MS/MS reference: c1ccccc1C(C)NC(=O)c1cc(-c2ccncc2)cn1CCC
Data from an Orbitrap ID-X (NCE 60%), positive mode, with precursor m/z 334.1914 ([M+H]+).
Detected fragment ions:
strong (>30%): 171.0554 [C10H7N2O+] 230.1293 [C13H16N3O+]
medium (5-30%): 213.1026 [C13H13N2O+] 143.0603 [C9H7N2+] 187.1230 [C12H15N2+] 158.0839 [C10H10N2+] 170.0715 [C10H8N3+] 185.1068 [C12H13N2+] 334.1930 [C21H24N3O+]
